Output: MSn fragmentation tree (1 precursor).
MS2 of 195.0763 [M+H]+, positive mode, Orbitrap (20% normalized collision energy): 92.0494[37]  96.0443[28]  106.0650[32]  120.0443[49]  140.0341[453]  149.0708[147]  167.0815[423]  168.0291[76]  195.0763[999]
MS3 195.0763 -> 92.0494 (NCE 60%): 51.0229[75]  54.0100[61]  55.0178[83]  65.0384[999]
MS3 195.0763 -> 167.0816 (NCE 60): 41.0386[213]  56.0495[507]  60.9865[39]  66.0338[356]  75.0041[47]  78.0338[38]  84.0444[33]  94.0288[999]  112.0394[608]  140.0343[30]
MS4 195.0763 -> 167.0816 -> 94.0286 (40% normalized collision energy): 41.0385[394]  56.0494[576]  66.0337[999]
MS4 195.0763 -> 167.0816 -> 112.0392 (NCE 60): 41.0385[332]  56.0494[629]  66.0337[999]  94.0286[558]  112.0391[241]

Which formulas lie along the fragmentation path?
C9H11N2O3+ -(C3H5NO3)-> C6H6N+
C9H11N2O3+ -(CO)-> C8H11N2O2+ -(C3H7NO)-> C5H4NO+
C9H11N2O3+ -(CO)-> C8H11N2O2+ -(C3H5N)-> C5H6NO2+
- Suggest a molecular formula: C9H10N2O3
- Annotation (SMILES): CN(C)C(=O)c1cccc(C(=O)O)n1
